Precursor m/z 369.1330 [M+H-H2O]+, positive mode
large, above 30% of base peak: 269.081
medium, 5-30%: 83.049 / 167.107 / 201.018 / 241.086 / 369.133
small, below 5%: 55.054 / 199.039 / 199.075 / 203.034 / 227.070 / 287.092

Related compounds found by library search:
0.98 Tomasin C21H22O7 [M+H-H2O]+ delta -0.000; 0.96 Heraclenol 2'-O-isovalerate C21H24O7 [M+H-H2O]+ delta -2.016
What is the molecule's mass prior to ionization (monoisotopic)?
386.1366
Which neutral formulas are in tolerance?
C21H22O7 (-0.7 ppm), C14H22N6O5S (-2.5 ppm), C21H26Cl2F2 (-4.3 ppm), C13H20FN8O3P (-4.4 ppm); 65 CHNOPSFCl formulas within 5 ppm
Write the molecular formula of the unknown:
C21H22O7
Top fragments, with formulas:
269.081 C16H13O4+; 241.086 C15H13O3+; 201.018 C11H5O4+; 167.107 C10H15O2+; 83.049 C5H7O+
Structure, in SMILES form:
O(CC(O)C(C)(C)OC(=O)C(C)=CC)c1c2occc2cc2ccc(=O)oc12
MS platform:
Orbitrap ID-X
Energy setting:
NCE 15
